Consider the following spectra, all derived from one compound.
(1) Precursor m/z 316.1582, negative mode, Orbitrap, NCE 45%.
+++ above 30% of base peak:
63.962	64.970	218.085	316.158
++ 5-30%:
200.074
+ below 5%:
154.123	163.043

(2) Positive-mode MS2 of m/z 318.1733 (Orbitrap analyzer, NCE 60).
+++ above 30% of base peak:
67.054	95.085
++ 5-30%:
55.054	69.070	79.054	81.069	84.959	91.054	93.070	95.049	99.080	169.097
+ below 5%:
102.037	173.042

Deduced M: 317.1655 from 316.1582 as [M-H]-, 317.1660 from 318.1733 as [M+H]+.
1. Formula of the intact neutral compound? C15H27NO4S
2. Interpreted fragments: from the [M+H]+ precursor, 95.085 C7H11+; 93.070 C7H9+; 79.054 C6H7+; 69.070 C5H9+; 67.054 C5H7+
3. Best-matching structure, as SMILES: O=S(=O)(CCC1CCOC1)NC1CCCC12CCOCC2
